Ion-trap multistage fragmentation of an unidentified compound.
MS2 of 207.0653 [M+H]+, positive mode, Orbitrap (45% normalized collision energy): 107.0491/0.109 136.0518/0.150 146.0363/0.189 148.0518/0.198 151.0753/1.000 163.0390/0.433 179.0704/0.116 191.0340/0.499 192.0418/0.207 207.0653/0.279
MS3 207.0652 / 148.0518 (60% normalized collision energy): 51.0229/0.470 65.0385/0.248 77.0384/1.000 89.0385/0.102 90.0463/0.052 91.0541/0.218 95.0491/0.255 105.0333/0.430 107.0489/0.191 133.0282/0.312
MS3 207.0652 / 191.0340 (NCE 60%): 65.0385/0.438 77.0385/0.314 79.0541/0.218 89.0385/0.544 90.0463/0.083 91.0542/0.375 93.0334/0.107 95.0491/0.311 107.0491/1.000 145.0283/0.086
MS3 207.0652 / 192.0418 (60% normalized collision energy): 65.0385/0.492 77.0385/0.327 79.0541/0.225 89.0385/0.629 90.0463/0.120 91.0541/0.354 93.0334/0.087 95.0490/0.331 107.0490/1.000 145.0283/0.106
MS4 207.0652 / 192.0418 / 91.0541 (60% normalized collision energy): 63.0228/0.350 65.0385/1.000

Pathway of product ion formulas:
C11H11O4+, minus C2H3O2 gives C9H8O2+
C11H11O4+, minus CH4 gives C10H7O4+
C11H11O4+, minus CH3 gives C10H8O4+
Question: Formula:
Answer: C11H10O4
Question: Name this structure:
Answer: Scoparone
Question: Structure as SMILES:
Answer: COc1cc2ccc(=O)oc2cc1OC
Question: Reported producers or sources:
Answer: Artemisia capillaris, Artemisia scoparia, among others
